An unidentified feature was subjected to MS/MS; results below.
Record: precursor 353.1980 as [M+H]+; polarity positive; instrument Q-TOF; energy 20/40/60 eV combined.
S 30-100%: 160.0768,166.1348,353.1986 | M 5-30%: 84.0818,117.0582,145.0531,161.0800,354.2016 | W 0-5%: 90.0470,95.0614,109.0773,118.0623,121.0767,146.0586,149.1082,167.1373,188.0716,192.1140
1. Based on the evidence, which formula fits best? C20H24N4O2
2. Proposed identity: 2-(5-methoxy-1H-indol-3-yl)-1-[4-(1-methyl-1H-pyrazol-5-yl)piperidin-1-yl]ethan-1-one
3. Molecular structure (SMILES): COc1ccc2[nH]cc(CC(=O)N3CCC(c4ccnn4C)CC3)c2c1
